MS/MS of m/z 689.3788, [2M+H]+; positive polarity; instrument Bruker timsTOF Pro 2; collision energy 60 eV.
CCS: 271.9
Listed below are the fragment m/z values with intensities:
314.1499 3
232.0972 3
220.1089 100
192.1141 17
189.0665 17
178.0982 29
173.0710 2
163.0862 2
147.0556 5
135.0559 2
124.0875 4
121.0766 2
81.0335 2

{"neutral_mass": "344.1848", "fragments": "220.1089 C11H14N3O2+, 192.1141 C10H14N3O+, 178.0982 C9H12N3O+", "formula": "C18H24N4O3", "name": "N-ethyl-N-[(furan-3-yl)methyl]-1-methyl-2-(1-methyl-1H-pyrazol-4-yl)-6-oxopiperidine-3-carboxamide", "smiles": "C1(c2cnn(C)c2)C(C(=O)N(CC)Cc2ccoc2)CCC(=O)N1C"}
